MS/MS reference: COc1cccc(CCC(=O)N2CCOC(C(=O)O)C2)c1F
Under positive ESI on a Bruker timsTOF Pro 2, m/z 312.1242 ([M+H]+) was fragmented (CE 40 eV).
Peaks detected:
Major [> 30 %]: [86.060 [C4H8NO+] 139.055 [C8H8FO+] 153.071 [C9H10FO+]]
Moderate [5–30 %]: [103.055 132.066 [C5H10NO3+] 138.048 [C8H7FO+]]
Minor [≤ 5 %]: [101.039 [C8H5+] 105.071 109.045 [C7H6F+] 118.043 121.044 [C8H6F+]]
Collision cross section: 157.3
